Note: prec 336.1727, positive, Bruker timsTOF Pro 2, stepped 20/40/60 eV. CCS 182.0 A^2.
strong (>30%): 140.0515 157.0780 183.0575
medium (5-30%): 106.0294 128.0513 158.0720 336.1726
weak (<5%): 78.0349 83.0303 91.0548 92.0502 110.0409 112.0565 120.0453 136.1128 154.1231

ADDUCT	[M+H]+
PRECURSOR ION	C17H23FN3O3+
FORMULA	C17H22FN3O3
RDBE	8
GROUPS	methoxy; urea; pyridine; aryl fluoride
SMILES	COc1ccnc(CNC(=O)NCC23CC2COC32CCC2)c1F
